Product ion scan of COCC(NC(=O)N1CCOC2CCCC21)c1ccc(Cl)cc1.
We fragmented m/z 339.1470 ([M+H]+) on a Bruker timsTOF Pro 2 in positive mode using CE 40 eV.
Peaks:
mass=67.054;height=14 = C5H7+,
mass=70.029;height=35 = C3H4NO+,
mass=85.065;height=43 = C5H9O+,
mass=91.054;height=8 = C7H7+,
mass=102.047;height=8 = C8H6+,
mass=103.054;height=8 = C8H7+,
mass=105.071;height=19 = C8H9+,
mass=110.096;height=8 = C7H12N+,
mass=128.107;height=100 = C7H14NO+,
mass=134.073;height=31,
mass=137.016;height=28 = C8H6Cl+,
mass=139.031;height=15 = C8H8Cl+,
mass=154.086;height=18 = C8H12NO2+,
mass=169.042;height=32 = C9H10ClO+
CCS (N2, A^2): 182.2
